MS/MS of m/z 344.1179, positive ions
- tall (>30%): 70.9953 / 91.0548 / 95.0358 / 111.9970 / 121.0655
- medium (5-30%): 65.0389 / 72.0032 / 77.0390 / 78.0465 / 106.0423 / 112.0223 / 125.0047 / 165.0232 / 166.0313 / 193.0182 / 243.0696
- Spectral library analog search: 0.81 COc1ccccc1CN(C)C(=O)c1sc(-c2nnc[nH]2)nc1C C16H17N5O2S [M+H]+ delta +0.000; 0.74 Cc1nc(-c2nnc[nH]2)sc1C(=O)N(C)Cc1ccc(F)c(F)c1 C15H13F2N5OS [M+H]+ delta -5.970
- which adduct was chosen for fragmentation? [M+H]+
- Monoisotopic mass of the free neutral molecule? 343.1103
- Which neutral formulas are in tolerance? C16H17N5O2S (+1.0 ppm), C15H22ClN3O2S (-4.4 ppm), C12H20ClF6NO (-9.1 ppm); 70 CHNOPSFCl formulas within 10 ppm
- Based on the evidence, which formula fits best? C16H17N5O2S
- Identify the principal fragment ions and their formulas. 193.0182 C7H5N4OS+, 165.0232 C6H5N4S+, 121.0655 C8H9O+, 91.0548 C7H7+, 77.0390 C6H5+
- Structure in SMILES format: COc1cccc(CN(C)C(=O)c2sc(-c3nnc[nH]3)nc2C)c1
- Instrument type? Bruker timsTOF Pro 2
- Energy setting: 60 eV
- CCS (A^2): 179.4
